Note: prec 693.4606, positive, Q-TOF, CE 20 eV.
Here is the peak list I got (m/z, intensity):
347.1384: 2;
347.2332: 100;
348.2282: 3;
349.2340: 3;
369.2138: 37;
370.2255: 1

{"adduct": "[2M+H]+", "formula": "C20H30N2O3", "fragments": "347.2332 C20H31N2O3+", "rdbe": "7"}
